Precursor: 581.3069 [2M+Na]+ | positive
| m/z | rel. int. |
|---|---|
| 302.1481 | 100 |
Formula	C14H21N3O3
Fragments	302.1481 C14H21N3NaO3+
Instrument	Bruker timsTOF Pro 2
Collision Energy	60 eV
Ccs	250.4
